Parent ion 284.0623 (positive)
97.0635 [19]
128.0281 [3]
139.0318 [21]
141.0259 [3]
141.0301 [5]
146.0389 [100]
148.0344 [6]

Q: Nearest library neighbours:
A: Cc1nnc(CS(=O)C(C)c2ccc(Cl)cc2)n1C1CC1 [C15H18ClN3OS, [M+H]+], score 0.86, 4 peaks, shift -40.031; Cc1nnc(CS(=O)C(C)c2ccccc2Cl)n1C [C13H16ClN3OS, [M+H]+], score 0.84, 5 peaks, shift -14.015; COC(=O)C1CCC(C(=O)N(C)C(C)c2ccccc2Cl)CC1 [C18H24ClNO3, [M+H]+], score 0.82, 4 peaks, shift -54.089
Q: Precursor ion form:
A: [M+H]+
Q: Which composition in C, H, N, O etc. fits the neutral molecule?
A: C12H14ClN3OS
Q: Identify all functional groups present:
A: benzene ring; aryl chloride
Q: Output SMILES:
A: CC(c1ccc(Cl)cc1)S(=O)Cc1nncn1C
Q: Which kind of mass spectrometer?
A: Bruker timsTOF Pro 2
Q: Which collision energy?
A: 20 eV
Q: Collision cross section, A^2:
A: 165.5
